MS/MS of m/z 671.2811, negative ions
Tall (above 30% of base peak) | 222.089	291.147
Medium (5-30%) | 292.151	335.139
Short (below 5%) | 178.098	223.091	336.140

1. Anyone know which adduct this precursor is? [2M-H]-
2. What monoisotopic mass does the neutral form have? 336.1434
3. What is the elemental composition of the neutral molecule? C15H20N4O5
4. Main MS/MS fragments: 291.147 C14H19N4O3-; 222.089 C10H12N3O3-
5. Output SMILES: O=C(Cn1cc(NC(=O)C2(C(=O)O)CCC2)cn1)N1CCOCC1
6. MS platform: Bruker timsTOF Pro 2
7. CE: 40 eV
8. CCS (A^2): 246.0
